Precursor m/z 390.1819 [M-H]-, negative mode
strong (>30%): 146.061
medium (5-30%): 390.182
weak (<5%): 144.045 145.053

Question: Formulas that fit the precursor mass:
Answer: C23H25N3O3 (-1.1 ppm), C16H22FN9O2 (+2.9 ppm), C18H28F3N3OS (-3.4 ppm), C23H28ClF2N (+3.4 ppm), C17H31Cl2N5O (-3.6 ppm); 36 CHNOPSFCl formulas within 5 ppm
Question: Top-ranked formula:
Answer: C23H25N3O3
Question: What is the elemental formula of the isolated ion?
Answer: C23H24N3O3-
Question: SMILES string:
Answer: c1cc(CC(=O)NC2CCN(C(=O)c3ccc(C)cc3)CC2)cc2c1CC(=O)N2
Question: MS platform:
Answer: Orbitrap ID-X
Question: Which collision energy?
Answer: NCE 45
